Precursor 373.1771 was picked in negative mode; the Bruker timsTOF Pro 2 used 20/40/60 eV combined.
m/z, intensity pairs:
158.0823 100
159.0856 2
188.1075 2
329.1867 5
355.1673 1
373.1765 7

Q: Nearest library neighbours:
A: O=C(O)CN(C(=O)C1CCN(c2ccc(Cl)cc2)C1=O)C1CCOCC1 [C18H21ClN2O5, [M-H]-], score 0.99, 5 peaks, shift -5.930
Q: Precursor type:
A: [M-H]-
Q: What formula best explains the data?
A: C20H26N2O5
Q: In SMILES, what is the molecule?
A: Cc1ccc(N2CCC(C(=O)N(CC(=O)O)C3CCOCC3)C2=O)cc1C
